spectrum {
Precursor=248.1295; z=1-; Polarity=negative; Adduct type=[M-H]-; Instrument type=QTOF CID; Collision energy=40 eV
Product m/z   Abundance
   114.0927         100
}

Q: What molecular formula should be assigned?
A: C14H19NO3
Q: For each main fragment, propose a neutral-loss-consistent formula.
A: 114.0927 C6H12NO-
Q: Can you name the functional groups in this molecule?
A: carboxylic acid; amide; benzene ring
Q: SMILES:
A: c1ccc(CNC(=O)C(C)C(C)C)cc1C(=O)O
